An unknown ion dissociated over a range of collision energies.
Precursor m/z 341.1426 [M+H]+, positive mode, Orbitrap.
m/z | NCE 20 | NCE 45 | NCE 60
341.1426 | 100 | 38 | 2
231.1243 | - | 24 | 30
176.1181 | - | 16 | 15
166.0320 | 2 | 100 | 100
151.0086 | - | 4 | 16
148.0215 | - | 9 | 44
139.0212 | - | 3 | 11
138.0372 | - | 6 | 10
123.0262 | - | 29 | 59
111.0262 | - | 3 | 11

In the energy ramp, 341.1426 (C18H21N4OS+) starts as the base peak and 166.0320 (C8H8NOS+) ends as it.
Neutral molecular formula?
C18H20N4OS
Which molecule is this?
2-tert-butyl-6-{4H,5H,6H,7H-thieno[3,2-c]pyridine-5-carbonyl}imidazo[1,2-b]pyridazine
SMILES:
c1csc2c1CN(C(=O)c1ccc3nc(C(C)(C)C)cn3n1)CC2
